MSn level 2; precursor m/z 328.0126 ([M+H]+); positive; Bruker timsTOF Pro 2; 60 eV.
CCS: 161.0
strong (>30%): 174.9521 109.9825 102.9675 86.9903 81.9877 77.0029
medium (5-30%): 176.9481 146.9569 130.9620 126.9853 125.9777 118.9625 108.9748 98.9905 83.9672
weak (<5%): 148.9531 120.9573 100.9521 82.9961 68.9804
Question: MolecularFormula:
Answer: C10H11F2NO5S2
Question: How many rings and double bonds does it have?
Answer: 5
Question: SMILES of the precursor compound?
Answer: O=C(O)CCCNC(=O)c1sccc1S(=O)(=O)C(F)F
